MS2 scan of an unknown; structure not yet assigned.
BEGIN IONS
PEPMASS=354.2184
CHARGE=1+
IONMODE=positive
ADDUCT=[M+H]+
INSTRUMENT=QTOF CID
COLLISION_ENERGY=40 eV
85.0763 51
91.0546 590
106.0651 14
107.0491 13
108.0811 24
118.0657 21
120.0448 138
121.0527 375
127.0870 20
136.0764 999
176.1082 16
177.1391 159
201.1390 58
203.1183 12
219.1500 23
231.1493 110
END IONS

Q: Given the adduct [M+H]+, what is the neutral mass? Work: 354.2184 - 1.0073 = 353.2111 Da.
Of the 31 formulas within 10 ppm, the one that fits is C21H27N3O2 (+2.3 ppm, RDBE 10).
How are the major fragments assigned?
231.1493 C14H19N2O+, loss of C7H9NO
201.1390 C13H17N2+, loss of C8H11NO2
177.1391 C11H17N2+, loss of C10H11NO2
136.0764 C8H10NO+, loss of C13H18N2O
121.0527 C7H7NO+, loss of C14H21N2O
120.0448 C7H6NO+, loss of C14H22N2O
91.0546 C7H7+, loss of C14H21N3O2; benzyl/tropylium
85.0763 C4H9N2+, loss of C17H19NO2
Suggested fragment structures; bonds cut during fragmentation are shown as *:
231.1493 *CCC(=O)N1CCN(Cc2ccccc2)CC1
177.1391 *N1CCN(Cc2ccccc2)CC1
136.0764 *CNc1ccccc1OC
121.0527 *Nc1ccccc1OC
Identification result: 1-(4-benzylpiperazin-1-yl)-3-[(2-methoxyphenyl)amino]propan-1-one (C21H27N3O2) with SMILES COc1ccccc1NCCC(=O)N1CCN(Cc2ccccc2)CC1.
